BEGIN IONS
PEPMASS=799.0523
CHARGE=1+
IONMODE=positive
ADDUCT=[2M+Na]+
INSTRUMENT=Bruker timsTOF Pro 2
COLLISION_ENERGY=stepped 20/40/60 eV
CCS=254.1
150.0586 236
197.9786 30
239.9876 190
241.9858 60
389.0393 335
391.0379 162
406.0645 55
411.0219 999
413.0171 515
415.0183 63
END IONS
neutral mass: 388.0318
formula: C15H17ClN2O4S2
fragments: 150.0586 C5H12NO2S+
smiles: CN(C(=O)CC1Sc2ccc(Cl)cc2NC1=O)C1CCS(=O)(=O)C1
